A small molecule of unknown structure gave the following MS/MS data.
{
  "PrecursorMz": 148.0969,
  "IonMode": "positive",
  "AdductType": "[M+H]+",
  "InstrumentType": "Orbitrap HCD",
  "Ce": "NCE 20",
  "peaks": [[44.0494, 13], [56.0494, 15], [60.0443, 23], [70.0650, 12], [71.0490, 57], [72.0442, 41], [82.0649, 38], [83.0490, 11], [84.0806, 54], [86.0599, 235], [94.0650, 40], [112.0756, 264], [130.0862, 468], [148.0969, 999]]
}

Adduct [M+H]+ -> M = 148.0969 - 1.0073 = 147.0896 Da
Got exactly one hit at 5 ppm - C6H13NO3, +0.5 ppm error, RDBE 1.
Fragment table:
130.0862 C6H12NO2+, loss of water (H2O)
112.0756 C6H10NO+, loss of two waters (H4O2)
86.0599 C4H8NO+, loss of C2H6O2
84.0806 C5H10N+, loss of CH4O3; tetrahydropyridinium (piperidine type)
71.0490 C4H7O+, loss of C2H7NO2
Interpreted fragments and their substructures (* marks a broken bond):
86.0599 *CCNC(*)CO
What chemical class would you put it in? Organoheterocyclic compounds > Piperidines
Taxonomic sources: Morus alba, Castanospermum australe, Xanthocercis zambesiaca, Morus indica and 3 more
Here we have Fagomine, C6H13NO3, whose SMILES is OCC1NCCC(O)C1O.
